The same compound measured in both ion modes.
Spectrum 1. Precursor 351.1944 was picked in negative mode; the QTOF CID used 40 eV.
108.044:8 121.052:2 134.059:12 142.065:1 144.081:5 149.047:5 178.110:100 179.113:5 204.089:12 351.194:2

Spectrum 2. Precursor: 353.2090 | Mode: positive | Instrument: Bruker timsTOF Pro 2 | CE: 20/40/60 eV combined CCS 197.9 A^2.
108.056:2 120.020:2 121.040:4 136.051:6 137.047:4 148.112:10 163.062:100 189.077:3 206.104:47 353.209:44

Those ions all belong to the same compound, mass 352.2017 from 351.1944 as [M-H]-; 352.2017 from 353.2090 as [M+H]+.
Q: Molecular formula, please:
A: C19H24N6O
Q: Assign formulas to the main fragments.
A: from the [M+H]+ precursor, 206.104 C9H12N5O+, 189.077 C9H9N4O+, 163.062 C7H7N4O+, 148.112 C10H14N+, 137.047 C5H5N4O+
Q: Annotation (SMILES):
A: Cc1cccc2c1CN(C(=O)Nc1cnc(N3CCNCC3)nc1)CC2
Q: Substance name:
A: 8-methyl-N-[2-(piperazin-1-yl)pyrimidin-5-yl]-1,2,3,4-tetrahydroisoquinoline-2-carboxamide
